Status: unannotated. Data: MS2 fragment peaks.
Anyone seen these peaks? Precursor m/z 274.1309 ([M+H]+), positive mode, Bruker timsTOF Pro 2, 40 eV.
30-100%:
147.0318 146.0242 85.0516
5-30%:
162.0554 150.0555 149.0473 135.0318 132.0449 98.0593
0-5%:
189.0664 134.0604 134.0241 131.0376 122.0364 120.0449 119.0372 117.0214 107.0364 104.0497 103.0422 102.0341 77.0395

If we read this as [M+H]+, the neutral should be 274.1309 - 1.0073 = 273.1236 Da.
Taking C13H15N5O2 from the 18 candidates at 10 ppm (+3.8 ppm error, RDBE 9).
Candidate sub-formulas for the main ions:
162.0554 C9H8NO2+, loss of C4H8N4
150.0555 C8H8NO2+, loss of C5H8N4
146.0242 C8H4NO2+, loss of C5H12N4
132.0449 C8H6NO+, loss of C5H10N4O
85.0516 C2H5N4+, loss of C11H11NO2
Confirmed: C(CC)n1nnnc1COc1ccc(C#N)cc1OC (C13H15N5O2).
